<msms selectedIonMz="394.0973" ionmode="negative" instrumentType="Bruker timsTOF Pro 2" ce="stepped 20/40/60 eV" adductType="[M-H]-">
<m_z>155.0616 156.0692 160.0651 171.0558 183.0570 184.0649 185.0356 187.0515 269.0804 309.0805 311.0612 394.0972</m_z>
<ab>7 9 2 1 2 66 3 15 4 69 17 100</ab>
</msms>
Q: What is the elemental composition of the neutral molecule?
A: C21H18ClN3O3
Q: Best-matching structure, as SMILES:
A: Cc1cc(C(=O)Nc2ccc3c(c2)CCC(=O)N3Cc2ccc(Cl)cc2)on1
Q: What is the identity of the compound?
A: N-{1-[(4-chlorophenyl)methyl]-2-oxo-1,2,3,4-tetrahydroquinolin-6-yl}-3-methyl-1,2-oxazole-5-carboxamide
